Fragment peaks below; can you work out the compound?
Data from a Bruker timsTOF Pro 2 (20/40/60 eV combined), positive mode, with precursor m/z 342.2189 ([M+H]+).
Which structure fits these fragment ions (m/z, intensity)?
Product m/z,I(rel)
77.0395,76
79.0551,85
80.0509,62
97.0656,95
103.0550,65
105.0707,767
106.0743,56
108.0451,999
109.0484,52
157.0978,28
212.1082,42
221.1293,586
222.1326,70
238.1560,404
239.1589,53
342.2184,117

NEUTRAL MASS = 341.2103
PRECURSOR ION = C20H28N3O2+
FRAGMENTS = 238.1560 C12H20N3O2+, 221.1293 C12H17N2O2+, 108.0451 C6H6NO+, 105.0707 C8H9+, 103.0550 C8H7+, 97.0656 C6H9O+, 79.0551 C6H7+, 77.0395 C6H5+
FORMULA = C20H27N3O2
GROUPS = amide; secondary amine; benzene ring
NAME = 1-methyl-N-({4-[(1-phenylethyl)amino]oxan-4-yl}methyl)-1H-pyrrole-2-carboxamide
SMILES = N(C(C)c1ccccc1)C1(CNC(=O)c2cccn2C)CCOCC1
